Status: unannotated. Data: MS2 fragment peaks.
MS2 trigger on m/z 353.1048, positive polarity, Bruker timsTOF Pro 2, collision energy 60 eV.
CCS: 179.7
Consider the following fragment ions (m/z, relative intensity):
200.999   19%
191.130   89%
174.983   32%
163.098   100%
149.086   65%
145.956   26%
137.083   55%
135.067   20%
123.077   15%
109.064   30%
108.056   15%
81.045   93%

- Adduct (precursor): [M+H]+
- Give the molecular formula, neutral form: C15H18Cl2N6
- What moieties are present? aniline nitrogen, pyridine, pyrrolidine, pyrimidine, aryl chloride
- Please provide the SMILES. CNc1cc(N2CCCC2CNc2ncc(Cl)cc2Cl)ncn1
- Identified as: 6-(2-{[(3,5-dichloropyridin-2-yl)amino]methyl}pyrrolidin-1-yl)-N-methylpyrimidin-4-amine
